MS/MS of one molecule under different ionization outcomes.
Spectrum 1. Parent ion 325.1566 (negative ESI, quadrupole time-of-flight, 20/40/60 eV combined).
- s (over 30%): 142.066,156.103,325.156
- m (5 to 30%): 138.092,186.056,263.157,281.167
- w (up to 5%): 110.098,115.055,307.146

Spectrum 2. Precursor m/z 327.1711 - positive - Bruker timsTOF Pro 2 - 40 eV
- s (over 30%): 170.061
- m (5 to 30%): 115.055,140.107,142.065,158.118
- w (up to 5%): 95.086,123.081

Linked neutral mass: 326.1639 from 325.1566 as [M-H]-, 326.1638 from 327.1711 as [M+H]+
Molecular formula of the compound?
C19H22N2O3
Exercise: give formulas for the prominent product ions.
from the [M-H]- precursor, 281.167 C18H21N2O-; 263.157 C18H19N2-; 156.103 C8H14NO2-; 142.066 C10H8N-; 138.092 C8H12NO-
Best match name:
3-[1-(5-phenyl-1H-pyrrole-2-carbonyl)piperidin-2-yl]propanoic acid
Please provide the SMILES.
O=C(O)CCC1CCCCN1C(=O)c1ccc(-c2ccccc2)[nH]1
